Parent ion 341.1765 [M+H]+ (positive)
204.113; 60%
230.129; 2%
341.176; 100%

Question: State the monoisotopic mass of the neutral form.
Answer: 340.1699
Question: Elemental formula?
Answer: C19H21FN4O
Question: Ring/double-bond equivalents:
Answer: 11
Question: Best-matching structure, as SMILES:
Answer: CC1CC(=O)c2cnc(N3CCN(c4ccc(F)cc4)CC3)nc2C1
Question: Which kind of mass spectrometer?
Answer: Orbitrap ID-X
Question: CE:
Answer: NCE 20
